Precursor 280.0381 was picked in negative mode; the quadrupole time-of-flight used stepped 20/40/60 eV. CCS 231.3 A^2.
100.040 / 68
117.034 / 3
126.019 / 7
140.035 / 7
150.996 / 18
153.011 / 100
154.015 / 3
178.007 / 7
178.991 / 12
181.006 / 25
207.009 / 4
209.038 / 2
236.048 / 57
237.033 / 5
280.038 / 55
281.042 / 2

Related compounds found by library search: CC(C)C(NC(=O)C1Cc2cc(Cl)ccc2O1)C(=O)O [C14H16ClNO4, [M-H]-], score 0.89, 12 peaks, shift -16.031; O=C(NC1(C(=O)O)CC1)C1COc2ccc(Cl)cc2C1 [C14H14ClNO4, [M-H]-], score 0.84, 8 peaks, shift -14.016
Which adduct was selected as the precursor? [M-H]-
Provide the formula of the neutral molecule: C13H12ClNO4
Annotated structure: O=C(NC1(C(=O)O)CC1)C1Cc2cc(Cl)ccc2O1
